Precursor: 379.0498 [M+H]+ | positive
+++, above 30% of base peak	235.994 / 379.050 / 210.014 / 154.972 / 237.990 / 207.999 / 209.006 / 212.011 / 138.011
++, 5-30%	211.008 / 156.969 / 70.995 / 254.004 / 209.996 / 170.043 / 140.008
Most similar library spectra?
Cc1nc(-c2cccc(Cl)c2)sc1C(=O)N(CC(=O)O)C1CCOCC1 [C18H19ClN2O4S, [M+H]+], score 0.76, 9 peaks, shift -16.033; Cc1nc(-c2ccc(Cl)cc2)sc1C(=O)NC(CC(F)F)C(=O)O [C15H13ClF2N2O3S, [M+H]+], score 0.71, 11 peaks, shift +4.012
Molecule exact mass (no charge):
378.0417
Chemical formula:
C15H14ClF3N2O2S
Molecular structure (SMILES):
Cc1nc(-c2cccc(Cl)c2)sc1C(=O)N(C)CC(O)C(F)(F)F
Which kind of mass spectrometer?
Bruker timsTOF Pro 2
Energy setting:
40 eV
CCS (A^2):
183.7
